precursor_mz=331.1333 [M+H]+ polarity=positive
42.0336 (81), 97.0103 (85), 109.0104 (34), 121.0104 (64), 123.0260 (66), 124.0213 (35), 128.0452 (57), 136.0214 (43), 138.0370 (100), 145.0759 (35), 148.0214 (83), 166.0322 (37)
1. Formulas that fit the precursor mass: C15H18N6OS (-0.8 ppm), C15H24ClN2O2P (-1.1 ppm), C12H24F2N2O2S2 (+3.9 ppm); 30 CHNOPSFCl formulas within 5 ppm
2. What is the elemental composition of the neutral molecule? C15H18N6OS
3. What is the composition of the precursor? C15H19N6OS+
4. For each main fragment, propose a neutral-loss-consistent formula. 138.0370 C7H8NS+; 136.0214 C7H6NS+; 124.0213 C6H6NS+; 109.0104 C6H5S+; 97.0103 C5H5S+; 42.0336 C2H4N+
5. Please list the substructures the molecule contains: amide; thiophene; pyrazole
6. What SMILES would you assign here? Cc1cc(C)n(C(CNC(=O)c2cn(C)nn2)c2cccs2)n1
7. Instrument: Orbitrap ID-X
8. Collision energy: NCE 60%
